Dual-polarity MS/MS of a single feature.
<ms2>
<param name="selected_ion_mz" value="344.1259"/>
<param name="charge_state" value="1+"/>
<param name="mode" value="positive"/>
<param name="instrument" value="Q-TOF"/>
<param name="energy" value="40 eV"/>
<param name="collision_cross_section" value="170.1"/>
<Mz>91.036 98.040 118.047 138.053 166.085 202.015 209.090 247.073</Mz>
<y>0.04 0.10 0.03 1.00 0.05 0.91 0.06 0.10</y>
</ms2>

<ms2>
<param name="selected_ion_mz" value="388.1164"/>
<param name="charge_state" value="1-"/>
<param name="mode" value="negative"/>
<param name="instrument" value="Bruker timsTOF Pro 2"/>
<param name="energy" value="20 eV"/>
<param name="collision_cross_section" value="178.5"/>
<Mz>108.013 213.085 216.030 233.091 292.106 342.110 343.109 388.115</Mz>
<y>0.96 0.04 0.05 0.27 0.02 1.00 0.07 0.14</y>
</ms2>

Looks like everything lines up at 343.1186 from 344.1259 as [M+H]+; 343.1182 from 388.1164 as [M+HCOO]- neutral.
FORMULA: C12H20F3N3O3S
FRAGMENTS: from the [M+HCOO]- precursor, 342.110 C12H19F3N3O3S-; 233.091 C10H12F3N2O-; 213.085 C10H11F2N2O-; 108.013 C2H6NO2S-
SMILES: CN(C)S(=O)(=O)C1CN(C(=O)NC2CCC2)CC1C(F)(F)F
